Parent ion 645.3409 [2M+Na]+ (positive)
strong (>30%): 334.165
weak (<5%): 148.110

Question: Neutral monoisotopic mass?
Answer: 311.1746
Question: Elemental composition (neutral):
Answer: C17H21N5O
Question: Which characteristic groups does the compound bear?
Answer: urea, benzene ring
Question: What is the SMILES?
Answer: c1nn(-c2ccccc2)nc1NC(=O)N1CCC1C1CCCC1
Question: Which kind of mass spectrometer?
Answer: Bruker timsTOF Pro 2
Question: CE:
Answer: stepped 20/40/60 eV
Question: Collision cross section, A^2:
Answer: 251.4
